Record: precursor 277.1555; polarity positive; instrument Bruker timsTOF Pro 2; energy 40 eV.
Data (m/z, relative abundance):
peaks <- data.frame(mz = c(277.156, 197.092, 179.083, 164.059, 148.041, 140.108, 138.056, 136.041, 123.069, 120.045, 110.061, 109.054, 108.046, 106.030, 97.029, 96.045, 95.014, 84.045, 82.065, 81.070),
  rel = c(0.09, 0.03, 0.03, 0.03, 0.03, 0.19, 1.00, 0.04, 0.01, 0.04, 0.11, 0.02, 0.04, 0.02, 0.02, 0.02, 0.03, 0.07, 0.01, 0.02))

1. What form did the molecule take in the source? [M+H]+
2. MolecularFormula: C15H20N2O3
3. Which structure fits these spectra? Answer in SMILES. Cn1cc(C(=O)N2CCOC3CCCCC32)ccc1=O
